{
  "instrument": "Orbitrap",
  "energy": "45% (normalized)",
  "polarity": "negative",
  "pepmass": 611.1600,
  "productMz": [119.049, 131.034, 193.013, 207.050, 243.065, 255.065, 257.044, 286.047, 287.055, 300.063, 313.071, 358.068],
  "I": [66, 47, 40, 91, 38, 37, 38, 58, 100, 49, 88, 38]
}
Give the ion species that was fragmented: [M-H]-
Which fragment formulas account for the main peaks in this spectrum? 313.071 C17H13O6-, 300.063 C16H12O6-, 287.055 C15H11O6-, 286.047 C15H10O6-, 207.050 C7H11O7-, 193.013 C9H5O5-, 131.034 C5H7O4-, 119.049 C8H7O-
Note: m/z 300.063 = C16H12O6-
Elemental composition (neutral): C27H32O16
Q: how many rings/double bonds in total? 12
Assigned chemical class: Carbohydrates and carbohydrate conjugates
From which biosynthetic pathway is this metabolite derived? Shikimates and Phenylpropanoids / Flavonoids / Chalcones
Molecule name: Hydroxysafflor Yellow A
Structure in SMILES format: OCC1OC(C2=C(O)C(=C(O)C=Cc3ccc(O)cc3)C(=O)C(O)(C3OC(CO)C(O)C(O)C3O)C2=O)C(O)C(O)C1O
Natural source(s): Carthamus tinctorius
